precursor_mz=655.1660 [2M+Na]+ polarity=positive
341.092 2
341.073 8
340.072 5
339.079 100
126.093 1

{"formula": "C16H16N2O3S", "precursor_ion": "C32H32N4NaO6S2+", "smiles": "Cc1nc(-c2cccc(C(=O)OCC3CCC(=O)N3)c2)cs1", "name": "(5-oxopyrrolidin-2-yl)methyl 3-(2-methyl-1,3-thiazol-4-yl)benzoate", "instrument": "Bruker timsTOF Pro 2", "collision_energy": "60 eV", "ccs": "226.0"}
